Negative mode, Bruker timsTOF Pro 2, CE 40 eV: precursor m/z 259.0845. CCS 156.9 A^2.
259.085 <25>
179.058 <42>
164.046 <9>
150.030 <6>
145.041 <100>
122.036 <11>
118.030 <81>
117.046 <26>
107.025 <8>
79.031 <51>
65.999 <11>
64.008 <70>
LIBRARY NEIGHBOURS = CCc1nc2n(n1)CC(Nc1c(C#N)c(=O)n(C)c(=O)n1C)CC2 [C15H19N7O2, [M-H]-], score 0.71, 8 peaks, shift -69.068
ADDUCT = [M-H]-
FORMULA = C12H12N4O3
SMILES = Cn1c(NCc2ccoc2)c(C#N)c(=O)n(C)c1=O
